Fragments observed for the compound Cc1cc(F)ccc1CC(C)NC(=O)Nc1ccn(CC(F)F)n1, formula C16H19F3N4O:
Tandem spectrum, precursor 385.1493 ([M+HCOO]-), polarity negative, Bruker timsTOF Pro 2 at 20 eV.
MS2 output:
146.053 62 (C5H6F2N3-); 189.059 5 (C6H7F2N4O-); 192.084 5; 339.143 100 (C16H18F3N4O-)
